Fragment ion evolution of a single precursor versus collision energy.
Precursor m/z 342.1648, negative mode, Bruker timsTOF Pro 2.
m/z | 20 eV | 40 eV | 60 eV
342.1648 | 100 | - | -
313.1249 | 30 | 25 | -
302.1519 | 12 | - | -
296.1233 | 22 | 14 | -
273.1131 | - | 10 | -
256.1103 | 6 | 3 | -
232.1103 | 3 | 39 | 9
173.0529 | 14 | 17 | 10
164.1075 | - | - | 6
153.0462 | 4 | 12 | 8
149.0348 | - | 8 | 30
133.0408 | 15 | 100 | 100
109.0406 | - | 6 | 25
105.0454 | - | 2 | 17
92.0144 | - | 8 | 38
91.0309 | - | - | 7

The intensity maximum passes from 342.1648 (C16H22F2N3O3-) at low energy to 133.0408 (C7H5N2O-) at high energy.
Which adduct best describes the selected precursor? [M-H]-. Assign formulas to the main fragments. 313.1249 C14H17F2N3O3-, 302.1519 C16H20N3O3-, 296.1233 C14H16F2N3O2-, 173.0529 C7H7F2N2O-, 149.0348 C7H5N2O2-, 133.0408 C7H5N2O-, 109.0406 C5H5N2O-, 105.0454 C6H5N2-. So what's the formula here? C16H23F2N3O3. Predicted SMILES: CCON1CCC(CC(=O)Nc2cccc(OCC(F)F)n2)CC1. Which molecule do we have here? N-[6-(2,2-difluoroethoxy)pyridin-2-yl]-2-(1-ethoxypiperidin-4-yl)acetamide.
